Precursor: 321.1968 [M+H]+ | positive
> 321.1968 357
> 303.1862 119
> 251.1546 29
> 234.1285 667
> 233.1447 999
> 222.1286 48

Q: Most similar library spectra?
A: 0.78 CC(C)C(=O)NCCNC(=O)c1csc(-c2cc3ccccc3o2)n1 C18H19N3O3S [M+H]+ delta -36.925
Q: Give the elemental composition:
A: C18H25FN2O2
Q: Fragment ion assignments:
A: 303.1862 C18H24FN2O+, 234.1285 C14H17FNO+, 233.1447 C14H18FN2+, 222.1286 C13H17FNO+
Q: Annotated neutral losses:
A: H2O (water) to 303.1862
Q: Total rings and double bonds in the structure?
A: 7
Q: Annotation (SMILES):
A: CC(C)C(=O)NCC(Cc1cccc(F)c1)N1CCCCC1=O
Q: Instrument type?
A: Orbitrap ID-X
Q: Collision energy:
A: NCE 20
